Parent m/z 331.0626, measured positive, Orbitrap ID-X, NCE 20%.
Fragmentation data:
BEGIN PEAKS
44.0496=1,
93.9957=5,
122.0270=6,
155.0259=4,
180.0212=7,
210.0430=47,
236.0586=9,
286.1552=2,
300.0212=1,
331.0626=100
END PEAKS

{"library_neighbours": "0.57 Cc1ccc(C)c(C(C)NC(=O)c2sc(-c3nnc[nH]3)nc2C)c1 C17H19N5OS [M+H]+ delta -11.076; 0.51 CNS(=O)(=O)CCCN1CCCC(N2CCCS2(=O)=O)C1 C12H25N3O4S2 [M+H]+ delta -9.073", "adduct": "[M+H]+", "formula": "C12H15ClN4O3S", "fragments": "236.0586 C11H11ClN3O+; 210.0430 C9H9ClN3O+; 122.0270 C3H8NO2S+", "smiles": "CNS(=O)(=O)CCn1cc(-c2ccc(OC)cc2Cl)nn1"}
